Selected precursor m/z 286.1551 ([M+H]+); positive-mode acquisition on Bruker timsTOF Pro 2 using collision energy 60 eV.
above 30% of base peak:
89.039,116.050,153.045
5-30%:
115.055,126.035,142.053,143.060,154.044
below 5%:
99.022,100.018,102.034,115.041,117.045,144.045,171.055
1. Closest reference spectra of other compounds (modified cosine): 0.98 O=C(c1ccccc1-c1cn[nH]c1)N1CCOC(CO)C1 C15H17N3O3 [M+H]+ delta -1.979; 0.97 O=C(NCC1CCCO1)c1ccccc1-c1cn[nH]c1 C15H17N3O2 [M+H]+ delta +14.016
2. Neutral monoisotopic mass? 285.1477
3. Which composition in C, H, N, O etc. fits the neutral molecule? C16H19N3O2
4. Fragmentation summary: 171.055 C10H7N2O+, 153.045 C10H5N2+, 144.045 C9H6NO+, 143.060 C9H7N2+, 142.053 C9H6N2+, 126.035 C9H4N+, 116.050 C8H6N+, 89.039 C7H5+
5. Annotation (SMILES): CC1CN(C(=O)c2ccccc2-c2cn[nH]c2)CCCO1
